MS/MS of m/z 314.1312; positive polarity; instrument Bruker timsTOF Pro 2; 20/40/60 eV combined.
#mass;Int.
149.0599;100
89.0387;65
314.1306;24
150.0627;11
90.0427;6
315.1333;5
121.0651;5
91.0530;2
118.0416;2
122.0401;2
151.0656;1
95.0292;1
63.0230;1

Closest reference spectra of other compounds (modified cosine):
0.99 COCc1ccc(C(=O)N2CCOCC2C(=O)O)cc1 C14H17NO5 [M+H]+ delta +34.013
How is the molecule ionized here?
[M+H]+
Formula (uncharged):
C17H16FN3O2
Report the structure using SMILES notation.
c1cc(F)cc2nc(CNC(=O)c3ccc(COC)cc3)[nH]c12
